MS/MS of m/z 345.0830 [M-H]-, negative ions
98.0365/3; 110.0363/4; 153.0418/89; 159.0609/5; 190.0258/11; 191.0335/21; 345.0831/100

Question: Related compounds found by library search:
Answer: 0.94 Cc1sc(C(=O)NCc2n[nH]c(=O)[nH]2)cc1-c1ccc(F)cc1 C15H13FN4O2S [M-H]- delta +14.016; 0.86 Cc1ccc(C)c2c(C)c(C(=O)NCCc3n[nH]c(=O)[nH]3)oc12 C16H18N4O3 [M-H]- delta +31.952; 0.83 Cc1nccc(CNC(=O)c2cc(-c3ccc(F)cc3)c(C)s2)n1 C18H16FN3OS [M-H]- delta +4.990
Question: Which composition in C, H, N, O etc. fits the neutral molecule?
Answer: C16H15FN4O2S
Question: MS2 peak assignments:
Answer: 191.0335 C11H8FS-, 190.0258 C11H7FS-, 153.0418 C5H5N4O2-, 110.0363 C4H4N3O-, 98.0365 C3H4N3O-
Question: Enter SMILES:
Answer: Cc1sc(C(=O)NCCc2n[nH]c(=O)[nH]2)cc1-c1ccc(F)cc1
Question: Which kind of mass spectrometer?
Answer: Bruker timsTOF Pro 2
Question: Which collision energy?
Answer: stepped 20/40/60 eV
Question: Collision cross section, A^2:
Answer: 179.6
